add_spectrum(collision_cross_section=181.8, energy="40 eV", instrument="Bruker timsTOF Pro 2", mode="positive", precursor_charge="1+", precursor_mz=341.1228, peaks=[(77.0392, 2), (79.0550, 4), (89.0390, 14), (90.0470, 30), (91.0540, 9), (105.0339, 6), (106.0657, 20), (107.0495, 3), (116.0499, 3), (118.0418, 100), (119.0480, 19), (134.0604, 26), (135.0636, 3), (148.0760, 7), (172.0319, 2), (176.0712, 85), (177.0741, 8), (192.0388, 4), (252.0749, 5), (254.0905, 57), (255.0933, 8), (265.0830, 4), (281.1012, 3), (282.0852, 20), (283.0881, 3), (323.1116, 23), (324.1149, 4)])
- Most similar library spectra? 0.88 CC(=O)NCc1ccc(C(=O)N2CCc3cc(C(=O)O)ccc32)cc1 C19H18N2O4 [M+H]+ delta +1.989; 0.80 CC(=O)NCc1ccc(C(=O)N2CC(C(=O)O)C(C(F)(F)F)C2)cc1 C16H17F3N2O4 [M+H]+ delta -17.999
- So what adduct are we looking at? [M+H]+
- Write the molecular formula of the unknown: C15H15F3N4O2
- Losses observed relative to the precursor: H2O (water) to 323.1116
- Do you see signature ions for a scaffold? 105.0339 = benzoyl
- DBE: 9
- Annotated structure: CC(=O)NCc1ccc(C(=O)Nc2cc(C(F)(F)F)n(C)n2)cc1
